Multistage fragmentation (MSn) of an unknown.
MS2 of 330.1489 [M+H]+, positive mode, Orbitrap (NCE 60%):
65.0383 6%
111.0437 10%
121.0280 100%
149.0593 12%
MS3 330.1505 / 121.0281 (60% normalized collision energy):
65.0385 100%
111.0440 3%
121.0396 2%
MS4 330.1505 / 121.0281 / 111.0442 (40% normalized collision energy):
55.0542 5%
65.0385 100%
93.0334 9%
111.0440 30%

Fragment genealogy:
C19H21FNO3+, minus C12H16FNO gives C7H5O2+
Which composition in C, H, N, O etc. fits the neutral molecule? C19H20FNO3. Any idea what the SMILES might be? CCOc1ccc(C(=O)N2CCOC(c3cccc(F)c3)C2)cc1.
